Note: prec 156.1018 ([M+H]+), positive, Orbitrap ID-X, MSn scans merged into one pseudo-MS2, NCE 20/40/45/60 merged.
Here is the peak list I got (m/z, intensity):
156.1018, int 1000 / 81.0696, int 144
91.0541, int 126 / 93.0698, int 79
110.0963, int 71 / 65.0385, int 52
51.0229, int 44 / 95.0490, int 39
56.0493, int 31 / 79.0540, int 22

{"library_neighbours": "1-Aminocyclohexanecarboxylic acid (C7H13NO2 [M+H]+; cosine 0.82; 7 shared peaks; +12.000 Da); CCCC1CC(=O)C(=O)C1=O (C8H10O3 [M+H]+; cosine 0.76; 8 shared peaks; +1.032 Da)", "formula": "C8H13NO2", "smiles": "O=C(O)C12CCC(CC1)NC2"}
